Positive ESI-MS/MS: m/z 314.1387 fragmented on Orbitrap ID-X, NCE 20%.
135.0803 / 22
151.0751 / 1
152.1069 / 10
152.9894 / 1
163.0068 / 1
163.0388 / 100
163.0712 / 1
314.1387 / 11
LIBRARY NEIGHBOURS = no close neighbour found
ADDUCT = [M+H]+
NEUTRAL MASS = 313.1314
CANDIDATE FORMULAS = C18H19NO4 (0.0 ppm), C9H21FN5O4P (-0.3 ppm), C12H20N5O3P (+3.3 ppm); 20 CHNOPSFCl formulas within 5 ppm
FORMULA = C18H19NO4
SMILES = COc1ccc(CCNC(=O)C=Cc2ccc(O)c(O)c2)cc1
NAME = N-Caffeoyl O-methyltyramine
